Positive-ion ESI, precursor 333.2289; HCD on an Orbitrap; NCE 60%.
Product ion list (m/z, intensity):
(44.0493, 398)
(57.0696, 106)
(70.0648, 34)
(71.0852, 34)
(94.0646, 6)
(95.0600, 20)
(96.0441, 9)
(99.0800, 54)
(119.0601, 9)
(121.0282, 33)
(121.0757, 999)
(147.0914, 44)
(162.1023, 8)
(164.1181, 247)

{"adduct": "[M+H]+", "neutral_mass": "332.2212", "precursor_ion": "C18H29N4O2+", "fragments": "164.1181 C9H14N3+; 121.0757 C7H9N2+; 99.0800 C6H11O+; 57.0696 C4H9+; 44.0493 C2H6N+", "diagnostic_ions": "57.0696 = butyl cation", "formula": "C18H28N4O2", "rdbe": "7", "groups": "amide; pyridine; piperazine", "name": "3,3-DIMETHYL-N-{1-OXO-1-[4-(PYRIDIN-2-YL)PIPERAZIN-1-YL]PROPAN-2-YL}BUTANAMIDE", "smiles": "CC(NC(=O)CC(C)(C)C)C(=O)N1CCN(c2ccccn2)CC1"}
